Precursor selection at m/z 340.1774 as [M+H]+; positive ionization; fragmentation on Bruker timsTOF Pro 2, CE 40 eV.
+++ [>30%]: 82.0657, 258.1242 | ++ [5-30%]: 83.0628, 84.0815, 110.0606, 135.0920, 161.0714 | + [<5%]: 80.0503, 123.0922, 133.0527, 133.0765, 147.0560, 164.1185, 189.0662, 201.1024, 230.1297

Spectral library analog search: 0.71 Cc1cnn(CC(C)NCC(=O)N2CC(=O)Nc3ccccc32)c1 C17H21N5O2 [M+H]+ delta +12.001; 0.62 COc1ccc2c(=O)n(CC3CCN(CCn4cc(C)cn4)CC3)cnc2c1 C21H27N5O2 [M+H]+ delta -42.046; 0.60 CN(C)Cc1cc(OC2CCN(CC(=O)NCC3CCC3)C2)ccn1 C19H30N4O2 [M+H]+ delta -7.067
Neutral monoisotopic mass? 339.1695
Candidate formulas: C15H30FNO2S2 (-0.2 ppm), C9H23FN9O2P (+1.4 ppm), C18H21N5O2 (+1.8 ppm), C14H27ClFN3O3 (-7.0 ppm); 33 CHNOPSFCl formulas within 10 ppm
Composition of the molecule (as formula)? C18H21N5O2
What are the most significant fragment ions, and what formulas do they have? 258.1242 C14H16N3O2+, 161.0714 C9H9N2O+, 110.0606 C6H8NO+, 84.0815 C5H10N+, 82.0657 C5H8N+
Give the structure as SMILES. C1CC(c2nccn2C)N(CC(=O)N2CC(=O)Nc3ccccc32)C1
